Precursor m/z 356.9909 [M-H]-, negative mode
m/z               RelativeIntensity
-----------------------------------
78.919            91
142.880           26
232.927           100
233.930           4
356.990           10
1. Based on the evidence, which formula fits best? C13H15BrN2O3S
2. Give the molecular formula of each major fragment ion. 232.927 C7H6BrO2S-, 78.919 Br-
3. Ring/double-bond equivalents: 7
4. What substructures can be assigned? sulfonamide; benzene ring; aryl bromide
5. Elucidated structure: CCc1onc(C)c1NS(=O)(=O)c1cc(C)ccc1Br
6. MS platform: Bruker timsTOF Pro 2
7. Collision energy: stepped 20/40/60 eV
8. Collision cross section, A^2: 165.5
